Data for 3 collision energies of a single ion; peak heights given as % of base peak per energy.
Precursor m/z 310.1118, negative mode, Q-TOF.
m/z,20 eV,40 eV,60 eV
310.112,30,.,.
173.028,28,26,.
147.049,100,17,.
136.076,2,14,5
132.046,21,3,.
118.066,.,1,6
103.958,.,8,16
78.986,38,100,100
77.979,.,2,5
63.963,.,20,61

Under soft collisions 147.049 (C6H11O2S-) leads; under hard collisions 78.986 (CH3O2S-) leads.
- Ionization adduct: [M-H]-
- Proposed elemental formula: C15H21NO4S
- What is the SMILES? O=C(CS(=O)(=O)C1CCCC1)Nc1ccc(CCO)cc1
